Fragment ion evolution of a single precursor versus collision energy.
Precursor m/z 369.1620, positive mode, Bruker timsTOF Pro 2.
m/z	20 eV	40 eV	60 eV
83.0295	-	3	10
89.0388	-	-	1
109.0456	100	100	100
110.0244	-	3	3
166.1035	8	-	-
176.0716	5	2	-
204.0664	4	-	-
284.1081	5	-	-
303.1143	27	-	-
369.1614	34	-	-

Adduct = [M+H]+
Fragments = 303.1143 C16H16FN2O3+, 109.0456 C7H6F+
Formula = C21H21FN2O3
Smiles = O=C1C2C3C=CC(C3)C2C(=O)N1CC(=O)N(Cc1ccc(F)cc1)C1CC1
Name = N-cyclopropyl-2-{3,5-dioxo-4-azatricyclo[5.2.1.0,2,6]dec-8-en-4-yl}-N-[(4-fluorophenyl)methyl]acetamide
